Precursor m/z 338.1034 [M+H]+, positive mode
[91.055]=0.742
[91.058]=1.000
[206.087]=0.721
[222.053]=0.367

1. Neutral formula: C14H18F3NO3S
2. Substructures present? alcohol, sulfonamide, benzene ring, trifluoromethyl
3. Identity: N-[(1S,2S)-2-hydroxycyclohexyl]-1-[3-(trifluoromethyl)phenyl]methanesulfonamide
4. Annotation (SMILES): C(c1cccc(C(F)(F)F)c1)S(=O)(=O)NC1CCCCC1O
5. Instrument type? Bruker timsTOF Pro 2
6. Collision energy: 40 eV
7. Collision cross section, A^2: 179.8
